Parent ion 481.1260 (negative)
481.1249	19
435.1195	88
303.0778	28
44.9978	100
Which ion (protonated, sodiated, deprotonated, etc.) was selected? [M+HCOO]-. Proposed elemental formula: C22H25ClO7. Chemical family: Benzene and substituted derivatives / Diphenylmethanes. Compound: Ertugliflozin. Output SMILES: O1C2(CO)COC1(c1ccc(Cl)c(Cc3ccc(OCC)cc3)c1)C(O)C(O)C2O. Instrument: Orbitrap ID-X. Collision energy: NCE 15%.
